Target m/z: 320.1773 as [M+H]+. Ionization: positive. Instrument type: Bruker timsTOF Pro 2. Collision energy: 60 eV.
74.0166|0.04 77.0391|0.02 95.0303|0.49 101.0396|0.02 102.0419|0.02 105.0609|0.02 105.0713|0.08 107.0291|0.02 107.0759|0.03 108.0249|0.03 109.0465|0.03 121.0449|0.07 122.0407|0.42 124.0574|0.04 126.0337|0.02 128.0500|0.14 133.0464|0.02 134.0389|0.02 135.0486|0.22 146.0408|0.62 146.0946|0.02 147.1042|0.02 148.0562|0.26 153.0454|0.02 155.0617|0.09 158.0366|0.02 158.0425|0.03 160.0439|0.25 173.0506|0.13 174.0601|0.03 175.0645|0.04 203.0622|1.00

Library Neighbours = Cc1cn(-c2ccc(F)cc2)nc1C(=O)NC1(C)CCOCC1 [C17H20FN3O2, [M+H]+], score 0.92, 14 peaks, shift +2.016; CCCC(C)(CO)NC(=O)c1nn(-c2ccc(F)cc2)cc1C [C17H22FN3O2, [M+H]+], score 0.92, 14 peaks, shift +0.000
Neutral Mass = 319.1696
Formula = C17H22FN3O2
Fragments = 203.0622 C11H8FN2O+; 146.0408 C9H5FN+; 95.0303 C6H4F+
Smiles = CC(C)(C)C(CO)NC(=O)c1nn(-c2ccc(F)cc2)cc1C
Name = 1-(4-fluorophenyl)-N-(1-hydroxy-3,3-dimethylbutan-2-yl)-4-methyl-1H-pyrazole-3-carboxamide
